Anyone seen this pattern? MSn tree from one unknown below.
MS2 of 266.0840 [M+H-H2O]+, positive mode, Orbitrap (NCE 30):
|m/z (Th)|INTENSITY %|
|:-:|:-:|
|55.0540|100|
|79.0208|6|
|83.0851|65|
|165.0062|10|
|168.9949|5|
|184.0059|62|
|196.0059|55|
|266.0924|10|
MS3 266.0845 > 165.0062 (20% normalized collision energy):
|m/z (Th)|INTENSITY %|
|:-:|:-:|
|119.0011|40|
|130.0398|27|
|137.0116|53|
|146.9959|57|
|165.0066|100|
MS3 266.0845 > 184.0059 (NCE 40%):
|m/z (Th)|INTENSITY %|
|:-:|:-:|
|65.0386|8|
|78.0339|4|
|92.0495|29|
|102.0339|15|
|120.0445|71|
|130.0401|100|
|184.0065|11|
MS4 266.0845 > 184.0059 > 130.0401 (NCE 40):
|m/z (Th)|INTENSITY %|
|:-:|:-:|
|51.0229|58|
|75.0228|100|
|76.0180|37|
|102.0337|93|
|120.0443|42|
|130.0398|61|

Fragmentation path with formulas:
C13H16NO3S+ -(C6H10)-> C7H6NO3S+
Determine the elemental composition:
C13H17NO4S
Q: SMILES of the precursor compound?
c1cccc(C(=O)O)c1S(=O)(=O)N1CCCCC1C
